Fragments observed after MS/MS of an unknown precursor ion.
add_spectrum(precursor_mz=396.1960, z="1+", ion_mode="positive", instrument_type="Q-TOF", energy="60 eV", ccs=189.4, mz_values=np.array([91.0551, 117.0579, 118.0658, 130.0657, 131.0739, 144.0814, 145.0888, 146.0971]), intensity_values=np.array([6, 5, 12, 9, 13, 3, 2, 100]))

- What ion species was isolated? [M+H]+
- Which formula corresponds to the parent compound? C19H29N3O4S
- What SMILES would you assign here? CCN(CC(=O)O)C1CCN(S(=O)(=O)c2ccc3c(c2)N(C)CCC3)CC1
